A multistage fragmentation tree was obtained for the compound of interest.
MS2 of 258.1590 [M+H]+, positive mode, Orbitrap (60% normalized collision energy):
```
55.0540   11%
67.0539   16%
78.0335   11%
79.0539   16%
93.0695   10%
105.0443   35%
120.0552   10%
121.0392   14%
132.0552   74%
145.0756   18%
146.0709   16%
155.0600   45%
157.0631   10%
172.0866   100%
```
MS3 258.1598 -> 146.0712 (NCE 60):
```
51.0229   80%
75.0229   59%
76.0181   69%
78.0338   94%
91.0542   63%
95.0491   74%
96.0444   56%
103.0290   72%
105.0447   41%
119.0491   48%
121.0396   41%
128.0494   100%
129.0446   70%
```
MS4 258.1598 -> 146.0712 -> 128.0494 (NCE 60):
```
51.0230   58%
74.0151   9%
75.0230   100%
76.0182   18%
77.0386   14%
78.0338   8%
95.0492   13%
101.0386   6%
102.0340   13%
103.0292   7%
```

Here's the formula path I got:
C15H20N3O+ -(C7H12O)-> C8H8N3+
Question: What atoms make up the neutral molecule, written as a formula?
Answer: C15H19N3O
Question: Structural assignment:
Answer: N#Cc1cccnc1N1CCCC1C1CCCOC1
